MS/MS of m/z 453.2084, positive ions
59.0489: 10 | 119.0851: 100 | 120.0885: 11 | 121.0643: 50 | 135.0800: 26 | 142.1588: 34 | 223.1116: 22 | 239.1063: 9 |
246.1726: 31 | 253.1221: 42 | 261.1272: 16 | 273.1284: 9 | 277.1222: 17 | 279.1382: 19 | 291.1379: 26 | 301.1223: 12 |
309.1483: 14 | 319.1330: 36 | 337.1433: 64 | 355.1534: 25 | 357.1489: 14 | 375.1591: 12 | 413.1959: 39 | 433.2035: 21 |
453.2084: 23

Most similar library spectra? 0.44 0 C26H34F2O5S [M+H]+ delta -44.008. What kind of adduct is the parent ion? [M+H]+. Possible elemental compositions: C24H30F2O6 (+0.2 ppm), C17H30F2N6O4S (-1.3 ppm), C13H34Cl2N8O5 (-4.0 ppm); 99 CHNOPSFCl formulas within 5 ppm. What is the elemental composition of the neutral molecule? C24H30F2O6. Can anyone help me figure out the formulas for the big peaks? 413.1959 C24H29O6+; 337.1433 C21H21O4+; 253.1221 C17H17O2+; 121.0643 C8H9O+; 119.0851 C9H11+. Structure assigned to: Fluocinolone acetonide. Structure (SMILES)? FC12C(O)CC3(C)C(CC4OC(C)(C)OC43C(=O)CO)C1CC(F)C1=CC(=O)C=CC12C. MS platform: Orbitrap ID-X. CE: NCE 15%.
